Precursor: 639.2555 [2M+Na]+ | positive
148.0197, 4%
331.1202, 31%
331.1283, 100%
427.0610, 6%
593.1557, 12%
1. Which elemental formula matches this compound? C16H18F2N2O2
2. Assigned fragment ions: 148.0197 C8H3FNO+
3. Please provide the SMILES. O=C1CCCC(C(=O)NC2CCCc3c(F)cc(F)cc32)N1
4. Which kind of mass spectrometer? Bruker timsTOF Pro 2
5. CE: 20 eV
6. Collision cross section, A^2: 244.6
